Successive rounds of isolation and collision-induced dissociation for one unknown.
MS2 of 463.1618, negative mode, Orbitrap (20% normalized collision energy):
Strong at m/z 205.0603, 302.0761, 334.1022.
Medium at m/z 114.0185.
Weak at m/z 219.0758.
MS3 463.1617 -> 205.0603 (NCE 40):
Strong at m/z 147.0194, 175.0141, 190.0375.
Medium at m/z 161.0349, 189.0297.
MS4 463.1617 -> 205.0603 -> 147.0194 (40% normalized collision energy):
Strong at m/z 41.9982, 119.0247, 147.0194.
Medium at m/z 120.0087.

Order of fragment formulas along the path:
C24H23N4O6- -(C14H14N2O3)-> C10H9N2O3- -(C3H6O)-> C7H3N2O2-
{"adduct": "[M-H]-", "formula": "C24H24N4O6", "smiles": "COC(=O)C(Cc1c[nH]c2ccccc12)NC(=O)Cn1cnc2cc(OC)c(OC)cc2c1=O"}
